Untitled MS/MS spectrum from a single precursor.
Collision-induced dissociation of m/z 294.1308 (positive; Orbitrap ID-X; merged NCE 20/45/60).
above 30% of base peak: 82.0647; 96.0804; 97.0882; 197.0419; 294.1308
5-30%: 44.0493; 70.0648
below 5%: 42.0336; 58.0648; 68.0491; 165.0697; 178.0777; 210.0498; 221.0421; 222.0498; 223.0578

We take [M+H]+, so the intact neutral weighs 294.1308 - 1.0073 = 293.1235 Da.
Elemental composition C19H19NS (-1.0 ppm, RDBE 11), picked from 14 formulas within 5 ppm.
My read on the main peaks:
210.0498 C14H10S+, loss of C5H10N
197.0419 C13H9S+, loss of C6H11N
97.0882 C6H11N+, loss of C13H9S
96.0804 C6H10N+, loss of C13H10S
82.0647 C5H8N+, loss of C14H12S
70.0648 C4H8N+, loss of C15H12S
44.0493 C2H6N+, loss of C17H14S
Matched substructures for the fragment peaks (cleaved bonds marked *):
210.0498 *C(*)=C1c2ccccc2Sc2ccccc21
82.0647 *CCN(C)CC*
Best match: pimethixene (C19H19NS), SMILES CN1CCC(=C2c3ccccc3Sc3ccccc32)CC1
What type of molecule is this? Benzothiopyrans / 1-benzothiopyrans
